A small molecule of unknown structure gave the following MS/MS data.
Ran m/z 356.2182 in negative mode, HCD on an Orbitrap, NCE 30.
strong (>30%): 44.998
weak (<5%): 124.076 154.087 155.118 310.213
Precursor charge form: [M+HCOO]-. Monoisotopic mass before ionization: 311.2209. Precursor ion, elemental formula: C17H30N3O5-. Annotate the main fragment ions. 155.118 C8H15N2O-. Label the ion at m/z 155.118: C8H15N2O-. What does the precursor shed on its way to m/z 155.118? C9H15NO4. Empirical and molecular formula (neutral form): C16H29N3O3. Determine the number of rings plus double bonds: 4. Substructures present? amide, alcohol, urea. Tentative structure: C(O)C1CCCCC1NC(=O)NC1CCC(C(=O)NC)CC1.
